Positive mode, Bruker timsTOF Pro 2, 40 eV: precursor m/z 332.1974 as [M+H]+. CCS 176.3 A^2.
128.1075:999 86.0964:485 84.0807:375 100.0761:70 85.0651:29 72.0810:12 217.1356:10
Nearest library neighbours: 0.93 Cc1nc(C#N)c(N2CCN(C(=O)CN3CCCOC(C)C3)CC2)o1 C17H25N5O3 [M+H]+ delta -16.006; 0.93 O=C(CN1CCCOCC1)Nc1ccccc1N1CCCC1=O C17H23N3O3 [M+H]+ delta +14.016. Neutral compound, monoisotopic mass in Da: 331.1896. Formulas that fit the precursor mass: C18H25N3O3 (+1.6 ppm), C17H30ClNO3 (-3.9 ppm), C16H24F3N3O (+9.0 ppm), C13H23F2N7O (-9.3 ppm); 23 CHNOPSFCl formulas within 10 ppm. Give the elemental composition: C18H25N3O3. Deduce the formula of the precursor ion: C18H26N3O3+. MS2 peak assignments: 128.1075 C7H14NO+, 100.0761 C5H10NO+, 86.0964 C5H12N+, 84.0807 C5H10N+. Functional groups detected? amide, lactam, tertiary amine, benzene ring. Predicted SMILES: CC1CN(CC(=O)Nc2ccccc2N2CCCC2=O)CCCO1.
